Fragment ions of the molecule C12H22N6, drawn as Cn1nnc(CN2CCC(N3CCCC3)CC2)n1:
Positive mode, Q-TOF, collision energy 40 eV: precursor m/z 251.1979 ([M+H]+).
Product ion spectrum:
| m/z | intensity | ion |
| :--- | :--- | :--- |
| 69.045 | 0.250 |  |
| 70.065 | 0.142 | C4H8N+ |
| 80.050 | 0.049 | C5H6N+ |
| 81.057 | 0.040 | C5H7N+ |
| 82.064 | 0.037 | C5H8N+ |
| 84.081 | 1.000 | C5H10N+ |
| 96.081 | 0.221 | C6H10N+ |
| 98.072 | 0.064 |  |
| 98.097 | 0.126 | C6H12N+ |
| 108.080 | 0.077 | C7H10N+ |
| 110.097 | 0.333 | C7H12N+ |
| 123.093 | 0.033 | C7H11N2+ |
| 124.113 | 0.128 | C8H14N+ |
| 126.079 | 0.163 | C4H8N5+ |
| 180.125 | 0.211 | C8H14N5+ |
Ion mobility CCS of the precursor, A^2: 153.3
